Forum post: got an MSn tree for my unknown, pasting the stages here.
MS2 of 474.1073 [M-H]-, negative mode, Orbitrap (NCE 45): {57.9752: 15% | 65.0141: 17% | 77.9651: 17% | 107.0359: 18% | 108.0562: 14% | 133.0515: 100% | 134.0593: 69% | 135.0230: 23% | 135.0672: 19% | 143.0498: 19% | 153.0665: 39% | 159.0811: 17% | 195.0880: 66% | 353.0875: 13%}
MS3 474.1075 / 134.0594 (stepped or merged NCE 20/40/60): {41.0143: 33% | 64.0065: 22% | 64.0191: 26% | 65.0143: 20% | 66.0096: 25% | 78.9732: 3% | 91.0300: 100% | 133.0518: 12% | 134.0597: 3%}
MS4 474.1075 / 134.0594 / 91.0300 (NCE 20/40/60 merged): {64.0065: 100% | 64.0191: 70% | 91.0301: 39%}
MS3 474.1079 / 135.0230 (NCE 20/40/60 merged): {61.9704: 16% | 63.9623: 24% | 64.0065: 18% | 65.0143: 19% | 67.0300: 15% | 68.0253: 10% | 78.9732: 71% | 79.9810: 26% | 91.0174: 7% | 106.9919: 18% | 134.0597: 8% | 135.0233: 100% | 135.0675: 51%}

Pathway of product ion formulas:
C18H22F2N5O4S2-, minus C15H15F2N3O2S gives C3H7N2O2S-
{"formula": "C18H23F2N5O4S2", "smiles": "CC(Nc1cc(NS(=O)(=O)N2CCC2)nc(SCc2cccc(F)c2F)n1)C(O)CO"}
